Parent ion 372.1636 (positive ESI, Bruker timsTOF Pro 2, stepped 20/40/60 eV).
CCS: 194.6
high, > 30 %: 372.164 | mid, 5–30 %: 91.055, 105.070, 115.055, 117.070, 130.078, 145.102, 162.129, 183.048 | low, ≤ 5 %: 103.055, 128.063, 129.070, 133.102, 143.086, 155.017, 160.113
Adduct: [M+H]+
Neutral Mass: 371.1555
Formula: C21H25NO3S
Groups: amide, sulfone, benzene ring
Name: 2-[3-(ethanesulfonyl)phenyl]-1-(3-ethyl-1,2,3,4-tetrahydroisoquinolin-2-yl)ethan-1-one
Smiles: c1c(CC(=O)N2Cc3ccccc3CC2CC)cccc1S(=O)(=O)CC
